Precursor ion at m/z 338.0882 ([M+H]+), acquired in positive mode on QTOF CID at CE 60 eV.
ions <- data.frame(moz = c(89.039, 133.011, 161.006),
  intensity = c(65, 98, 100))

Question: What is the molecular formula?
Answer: C16H19NO3S2
Question: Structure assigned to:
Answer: 1-(1-benzothiophene-2-carbonyl)-4-methanesulfonylazepane
Question: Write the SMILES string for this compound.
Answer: CS(=O)(=O)C1CCCN(C(=O)c2cc3ccccc3s2)CC1
